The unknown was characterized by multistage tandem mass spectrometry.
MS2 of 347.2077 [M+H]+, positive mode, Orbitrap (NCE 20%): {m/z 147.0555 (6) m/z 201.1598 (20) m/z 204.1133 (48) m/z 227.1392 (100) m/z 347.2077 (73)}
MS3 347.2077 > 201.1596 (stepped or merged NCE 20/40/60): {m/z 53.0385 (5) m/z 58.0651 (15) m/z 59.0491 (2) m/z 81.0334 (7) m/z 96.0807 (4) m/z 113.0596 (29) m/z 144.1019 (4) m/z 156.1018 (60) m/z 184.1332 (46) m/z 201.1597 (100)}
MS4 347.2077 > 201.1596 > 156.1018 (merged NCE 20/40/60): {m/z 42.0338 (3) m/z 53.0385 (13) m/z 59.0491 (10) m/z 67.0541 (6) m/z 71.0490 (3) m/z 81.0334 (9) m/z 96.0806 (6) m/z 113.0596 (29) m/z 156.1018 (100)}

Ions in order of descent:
C18H27N4O3+ -(C8H6N2O)-> C10H21N2O2+ -(C2H7N)-> C8H14NO2+
- What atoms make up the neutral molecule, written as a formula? C18H26N4O3
- Can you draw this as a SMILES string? COC(=O)C1CCN(CCCNC(=O)c2cc3c(ccn3C)[nH]2)CC1
